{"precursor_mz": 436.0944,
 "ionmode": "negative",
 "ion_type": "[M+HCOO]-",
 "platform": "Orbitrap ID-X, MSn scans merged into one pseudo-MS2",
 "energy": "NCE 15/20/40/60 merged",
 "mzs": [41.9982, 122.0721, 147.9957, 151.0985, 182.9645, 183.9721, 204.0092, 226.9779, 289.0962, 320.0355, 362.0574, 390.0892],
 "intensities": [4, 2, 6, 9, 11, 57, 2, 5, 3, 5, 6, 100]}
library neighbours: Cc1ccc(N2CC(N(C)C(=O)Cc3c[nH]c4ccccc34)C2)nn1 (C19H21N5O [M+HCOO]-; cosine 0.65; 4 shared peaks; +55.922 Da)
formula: C18H19Cl2N5O
fragments: 390.0892 C18H18Cl2N5O-, 183.9721 C8H4Cl2N-, 182.9645 C8H3Cl2N-, 151.0985 C7H11N4-, 147.9957 C8H3ClN-
diagnostic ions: 41.9982 = cyanate
smiles: CCn1cnnc1C1CCN(C(=O)c2cc3c(Cl)c(Cl)ccc3[nH]2)CC1
